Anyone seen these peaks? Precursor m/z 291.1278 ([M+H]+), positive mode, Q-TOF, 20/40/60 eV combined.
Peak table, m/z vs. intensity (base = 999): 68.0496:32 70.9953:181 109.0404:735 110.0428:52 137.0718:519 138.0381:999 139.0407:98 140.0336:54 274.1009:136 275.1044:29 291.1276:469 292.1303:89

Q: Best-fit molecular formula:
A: C14H18N4OS
Q: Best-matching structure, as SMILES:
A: CCn1nc(C)cc1C(=O)NCc1csc(C2CC2)n1
Q: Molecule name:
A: N-[(2-cyclopropyl-1,3-thiazol-4-yl)methyl]-1-ethyl-3-methyl-1H-pyrazole-5-carboxamide
